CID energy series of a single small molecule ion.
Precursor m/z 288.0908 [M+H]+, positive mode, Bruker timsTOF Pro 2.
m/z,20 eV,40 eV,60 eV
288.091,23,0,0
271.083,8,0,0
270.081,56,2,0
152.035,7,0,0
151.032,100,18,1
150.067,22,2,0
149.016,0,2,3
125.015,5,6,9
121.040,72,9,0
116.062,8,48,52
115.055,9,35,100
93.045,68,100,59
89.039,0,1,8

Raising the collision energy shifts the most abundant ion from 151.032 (C9H8Cl+) to 115.055 (C9H7+).
formula: C15H14ClN3O
smiles: c1(Cl)cccc(C2CC2NC(=O)c2cnc(C)cn2)c1
